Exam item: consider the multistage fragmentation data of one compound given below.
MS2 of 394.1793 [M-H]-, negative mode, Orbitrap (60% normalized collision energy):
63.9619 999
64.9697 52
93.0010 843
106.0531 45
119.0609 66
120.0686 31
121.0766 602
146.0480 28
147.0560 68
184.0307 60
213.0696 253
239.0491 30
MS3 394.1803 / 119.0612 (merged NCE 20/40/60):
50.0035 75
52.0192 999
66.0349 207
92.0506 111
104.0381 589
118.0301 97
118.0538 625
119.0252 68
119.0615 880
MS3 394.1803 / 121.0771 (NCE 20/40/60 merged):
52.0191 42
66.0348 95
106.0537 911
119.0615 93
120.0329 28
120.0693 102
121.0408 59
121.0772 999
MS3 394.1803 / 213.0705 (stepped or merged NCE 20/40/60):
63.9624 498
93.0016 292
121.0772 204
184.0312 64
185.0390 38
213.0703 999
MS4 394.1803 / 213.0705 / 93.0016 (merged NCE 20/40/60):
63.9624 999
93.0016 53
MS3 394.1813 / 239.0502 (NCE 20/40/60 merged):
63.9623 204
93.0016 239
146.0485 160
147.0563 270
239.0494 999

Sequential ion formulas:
C19H28N3O4S-, minus C12H21NO4S gives C7H7N2-
C19H28N3O4S-, minus C12H19NO4S gives C7H9N2-
C19H28N3O4S-, minus C10H15NO2 gives C9H13N2O2S-, minus C7H8N2 gives C2H5O2S-
Question: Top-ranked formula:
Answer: C19H29N3O4S
Question: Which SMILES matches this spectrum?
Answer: CCS(=O)(=O)Nc1ccc(NC(=O)NC2C(C)C(OC)C23CCC3)cc1C
